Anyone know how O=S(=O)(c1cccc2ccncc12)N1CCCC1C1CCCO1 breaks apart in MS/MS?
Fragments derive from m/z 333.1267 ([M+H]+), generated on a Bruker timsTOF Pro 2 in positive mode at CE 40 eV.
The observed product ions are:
70.066 = 4
79.055 = 5
96.081 = 19
124.113 = 6
128.050 = 100
129.057 = 55
130.065 = 17
140.108 = 14
146.061 = 8
156.056 = 8
192.012 = 26
194.027 = 9
209.038 = 10
221.038 = 5
261.070 = 9
333.127 = 8
CCS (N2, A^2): 174.2
